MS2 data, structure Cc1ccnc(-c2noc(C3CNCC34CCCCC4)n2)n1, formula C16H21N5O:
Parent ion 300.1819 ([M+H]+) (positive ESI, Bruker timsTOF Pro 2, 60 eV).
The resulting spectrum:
high (above 30% of base peak): 135.0676 [C6H7N4+], 120.0561 [C6H6N3+], 95.0864 [C7H11+], 93.0457 [C5H5N2+], 91.0555 [C7H7+] | mid (5-30%): 136.0512 [C6H6N3O+], 93.0705 [C7H9+], 77.0395 [C6H5+]
Ion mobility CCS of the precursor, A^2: 177.4
